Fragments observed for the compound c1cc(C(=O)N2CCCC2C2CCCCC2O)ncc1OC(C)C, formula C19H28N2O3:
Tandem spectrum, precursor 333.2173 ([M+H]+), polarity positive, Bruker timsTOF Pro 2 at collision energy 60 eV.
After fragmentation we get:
94.0292=100 C5H4NO+; 122.0244=21 C6H4NO2+; 93.0702=6 C7H9+; 112.0401=6; 91.0545=6 C7H7+; 77.0389=5 C6H5+; 79.0546=5 C6H7+; 76.0184=2 C5H2N+; 81.0701=2 C6H9+; 107.0863=2 C8H11+
